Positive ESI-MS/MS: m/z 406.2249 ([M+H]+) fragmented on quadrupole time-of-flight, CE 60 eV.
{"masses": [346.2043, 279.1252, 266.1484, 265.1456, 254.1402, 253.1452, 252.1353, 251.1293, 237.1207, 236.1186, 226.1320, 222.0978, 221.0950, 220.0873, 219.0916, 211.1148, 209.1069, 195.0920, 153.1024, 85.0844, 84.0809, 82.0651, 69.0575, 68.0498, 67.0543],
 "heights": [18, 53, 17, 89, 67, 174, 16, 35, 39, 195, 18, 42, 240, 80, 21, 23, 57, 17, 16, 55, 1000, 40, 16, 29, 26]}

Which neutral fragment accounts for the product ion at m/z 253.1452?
C8H11NO2
Candidate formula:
C23H27N5O2
Report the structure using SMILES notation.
CC(=O)N1CCC(C)(C(=O)Nc2ncnc3c2c(C)c(C)n3-c2cccc(C)c2)C1
